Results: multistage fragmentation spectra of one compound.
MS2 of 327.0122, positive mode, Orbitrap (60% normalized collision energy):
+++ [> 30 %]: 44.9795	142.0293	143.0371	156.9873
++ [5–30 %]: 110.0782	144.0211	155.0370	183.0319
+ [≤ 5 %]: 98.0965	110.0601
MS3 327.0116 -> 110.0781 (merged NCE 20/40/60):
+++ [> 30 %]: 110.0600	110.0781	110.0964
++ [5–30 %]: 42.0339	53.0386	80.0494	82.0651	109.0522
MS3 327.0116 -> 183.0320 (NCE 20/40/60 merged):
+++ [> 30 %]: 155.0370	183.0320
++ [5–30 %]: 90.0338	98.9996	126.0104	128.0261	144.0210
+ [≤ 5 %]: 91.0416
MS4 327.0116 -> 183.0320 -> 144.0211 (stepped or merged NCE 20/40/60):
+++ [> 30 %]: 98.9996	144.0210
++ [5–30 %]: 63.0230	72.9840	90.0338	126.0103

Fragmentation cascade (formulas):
C14H13Cl2N2OS+ -(C6H5ClS)-> C8H8ClN2O+ -(C2HN)-> C6H7ClNO+
Precursor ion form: [M+H]+. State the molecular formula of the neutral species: C14H12Cl2N2OS. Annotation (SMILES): Cc1nc(NC(=O)CSc2ccc(Cl)cc2)ccc1Cl.
